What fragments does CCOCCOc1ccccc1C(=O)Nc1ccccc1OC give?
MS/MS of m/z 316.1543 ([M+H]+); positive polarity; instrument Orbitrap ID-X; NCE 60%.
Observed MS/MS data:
dominant (30-100%)	45.0333, 47.0125, 91.0538, 121.0280
intermediate (5-30%)	93.0695, 121.0644, 131.0488, 149.0594
